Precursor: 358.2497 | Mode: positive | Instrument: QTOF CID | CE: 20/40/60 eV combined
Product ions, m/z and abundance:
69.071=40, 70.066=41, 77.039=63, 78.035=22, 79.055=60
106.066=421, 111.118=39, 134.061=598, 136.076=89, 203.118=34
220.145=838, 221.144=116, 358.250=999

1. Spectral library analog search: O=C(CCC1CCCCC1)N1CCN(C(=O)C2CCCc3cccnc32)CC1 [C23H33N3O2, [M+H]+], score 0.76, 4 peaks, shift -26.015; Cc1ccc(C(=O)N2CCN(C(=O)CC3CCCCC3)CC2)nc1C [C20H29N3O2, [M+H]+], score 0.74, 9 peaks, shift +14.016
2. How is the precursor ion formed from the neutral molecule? [M+H]+
3. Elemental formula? C21H31N3O2
4. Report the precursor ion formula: C21H32N3O2+
5. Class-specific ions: 70.066 = pyrrolinium (proline/pyrrolidine immonium)
6. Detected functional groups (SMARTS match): amide; pyridine; pyrrolidine
7. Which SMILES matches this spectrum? CCc1cncc(C(=O)N2CCC(NC(=O)CC3CCCC(C)C3)C2)c1
8. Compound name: N-[(3S)-1-(5-ethylpyridine-3-carbonyl)pyrrolidin-3-yl]-2-(3-methylcyclohexyl)acetamide
